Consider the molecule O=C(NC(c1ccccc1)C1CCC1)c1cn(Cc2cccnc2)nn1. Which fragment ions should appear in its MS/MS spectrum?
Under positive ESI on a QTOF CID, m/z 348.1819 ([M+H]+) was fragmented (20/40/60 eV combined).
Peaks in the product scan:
65.0388|3 [C5H5+]
91.0543|100 [C7H7+]
92.0499|33 [C6H6N+]
93.0574|25 [C6H7N+]
131.0594|4
145.1012|35 [C11H13+]
176.0840|3 [C9H10N3O+]
204.0885|47 [C9H10N5O+]
